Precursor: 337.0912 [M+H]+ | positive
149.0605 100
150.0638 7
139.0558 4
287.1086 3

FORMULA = C17H17FO4S
GROUPS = methoxy, benzene ring, aryl fluoride
SMILES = COc1ccc(F)cc1CS(=O)Cc1cccc2c1OCCO2
INSTRUMENT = Bruker timsTOF Pro 2
COLLISION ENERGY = 20 eV
CCS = 170.7
